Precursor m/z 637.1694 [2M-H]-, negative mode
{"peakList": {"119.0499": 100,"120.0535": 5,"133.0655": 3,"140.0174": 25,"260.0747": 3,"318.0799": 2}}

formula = C16H17NO4S
fragments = 140.0174 C6H6NOS-; 119.0499 C8H7O-
rdbe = 9
smiles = CC(NC(=O)Cc1ccsc1)c1ccc(OCC(=O)O)cc1
instrument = Bruker timsTOF Pro 2
collision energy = 60 eV
ccs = 254.7
